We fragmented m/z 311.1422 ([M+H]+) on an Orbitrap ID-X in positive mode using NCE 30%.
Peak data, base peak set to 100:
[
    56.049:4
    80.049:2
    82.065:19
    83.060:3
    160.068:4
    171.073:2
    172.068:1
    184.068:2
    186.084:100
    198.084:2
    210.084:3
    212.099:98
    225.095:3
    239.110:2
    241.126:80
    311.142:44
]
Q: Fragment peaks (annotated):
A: 241.126 C11H15F2N4+; 225.095 C10H11F2N4+; 212.099 C10H12F2N3+; 186.084 C8H10F2N3+; 160.068 C6H8F2N3+; 83.060 C4H7N2+; 82.065 C5H8N+; 56.049 C3H6N+
Q: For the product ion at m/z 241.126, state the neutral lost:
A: C2H2N2O
Q: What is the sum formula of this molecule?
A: C13H16F2N6O
Q: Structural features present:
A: tertiary amine; piperazine; pyrimidine
Q: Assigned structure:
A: Cc1nc(C(F)F)cc(N2CCN(Cc3ncon3)CC2)n1
